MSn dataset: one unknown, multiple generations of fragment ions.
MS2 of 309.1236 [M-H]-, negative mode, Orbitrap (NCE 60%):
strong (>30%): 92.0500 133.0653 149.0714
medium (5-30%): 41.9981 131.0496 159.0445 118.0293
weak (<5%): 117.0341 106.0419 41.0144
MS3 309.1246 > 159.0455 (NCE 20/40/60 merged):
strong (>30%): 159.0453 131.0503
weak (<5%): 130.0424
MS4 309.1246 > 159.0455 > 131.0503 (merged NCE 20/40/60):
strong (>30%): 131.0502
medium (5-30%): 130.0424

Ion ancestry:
C18H17N2O3- -(C8H10N2O)-> C10H7O2- -(CO)-> C9H7O-
Question: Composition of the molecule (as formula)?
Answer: C18H18N2O3
Question: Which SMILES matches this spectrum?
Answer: CNC(=O)c1cccc(NC(=O)C2CCOc3ccccc32)c1
